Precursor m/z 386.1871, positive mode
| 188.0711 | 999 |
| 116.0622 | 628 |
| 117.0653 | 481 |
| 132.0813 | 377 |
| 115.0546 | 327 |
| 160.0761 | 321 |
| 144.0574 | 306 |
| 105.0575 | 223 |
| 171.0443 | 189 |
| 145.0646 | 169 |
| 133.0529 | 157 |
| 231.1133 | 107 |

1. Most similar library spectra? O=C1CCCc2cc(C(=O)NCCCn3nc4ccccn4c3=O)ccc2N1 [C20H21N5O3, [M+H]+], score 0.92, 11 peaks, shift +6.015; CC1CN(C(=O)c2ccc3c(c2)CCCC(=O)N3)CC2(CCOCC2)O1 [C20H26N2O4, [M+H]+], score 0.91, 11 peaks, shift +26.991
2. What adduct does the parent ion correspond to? [M+H]+
3. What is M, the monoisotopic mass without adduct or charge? 385.1790
4. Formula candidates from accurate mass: C12H26F2N7O3P (-1.2 ppm), C24H23N3O2 (+2.1 ppm), C16H33ClNO5P (+3.5 ppm), C14H29FN3O6P (+5.3 ppm), C12H20F5N9 (+9.5 ppm); 75 CHNOPSFCl formulas within 10 ppm
5. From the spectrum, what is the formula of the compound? C24H23N3O2
6. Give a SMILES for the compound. O=C1CCCc2cc(C(=O)N3CCn4cccc4C3c3ccccc3)ccc2N1
7. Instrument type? Bruker timsTOF Pro 2
8. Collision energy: 60 eV
9. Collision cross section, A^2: 199.4
